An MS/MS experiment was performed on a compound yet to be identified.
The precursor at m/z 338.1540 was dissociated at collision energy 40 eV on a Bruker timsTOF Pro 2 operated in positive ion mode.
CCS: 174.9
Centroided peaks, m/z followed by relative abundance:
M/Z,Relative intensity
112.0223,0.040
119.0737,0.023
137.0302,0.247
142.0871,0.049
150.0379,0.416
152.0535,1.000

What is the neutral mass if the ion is [M+H]+? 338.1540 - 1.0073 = 337.1467 Da.
Elemental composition C16H23N3O3S (+2.1 ppm, RDBE 7), picked from 48 formulas within 10 ppm.
How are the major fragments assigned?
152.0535 C8H10NS+, loss of C8H14N2O3
150.0379 C8H8NS+, loss of C8H16N2O3
142.0871 C7H12NO2+, loss of C9H12N2OS
137.0302 C7H7NS+, loss of C9H17N2O3
112.0223 C5H6NS+, loss of C11H18N2O3
Cleavage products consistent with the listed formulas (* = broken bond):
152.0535 *C(c1ncc(C)s1)C1CC1
150.0379 *C(c1ncc(C)s1)C1CC1
142.0871 *C1CCCN(C(=O)OC)C1
137.0302 *c1cnc(C(*)C2CC2)s1
Annotated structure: methyl 3-{[cyclopropyl(5-methyl-1,3-thiazol-2-yl)methyl]carbamoyl}piperidine-1-carboxylate (C16H23N3O3S), COC(=O)N1CCCC(C(=O)NC(c2ncc(C)s2)C2CC2)C1
